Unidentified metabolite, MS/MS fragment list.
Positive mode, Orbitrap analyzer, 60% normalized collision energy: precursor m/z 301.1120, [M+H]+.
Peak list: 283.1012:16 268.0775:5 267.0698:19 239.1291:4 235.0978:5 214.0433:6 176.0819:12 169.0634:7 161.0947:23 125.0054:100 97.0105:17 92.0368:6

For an [M+H]+ ion, the uncharged species has mass 301.1120 - 1.0073 = 300.1047 Da.
19 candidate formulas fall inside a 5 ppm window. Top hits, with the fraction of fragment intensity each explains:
C7H18ClFN8S -0.2 ppm, 26%
C15H16N4OS +0.8 ppm, 100%
C11H21FO6S +1.5 ppm, 22%
C12H17FN4O2S -3.0 ppm, 72%
C13H21N2O2PS -4.7 ppm, 56%
Assigned: C15H16N4OS; ppm error +0.8; rings + double bonds 10.
My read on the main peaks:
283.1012 C15H15N4S+, loss of water (H2O)
267.0698 C14H11N4S+, loss of CH6O
161.0947 C9H11N3+, loss of C6H6NOS
125.0054 C6H5OS+, loss of C9H12N4
97.0105 C5H5S+, loss of C10H12N4O
These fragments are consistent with 3-METHYL-N-[2-(PROPAN-2-YL)-[1,2,4]TRIAZOLO[1,5-A]PYRIDIN-8-YL]THIOPHENE-2-CARBOXAMIDE, C15H16N4OS (c1ccc(NC(=O)c2sccc2C)c2nc(C(C)C)nn12).
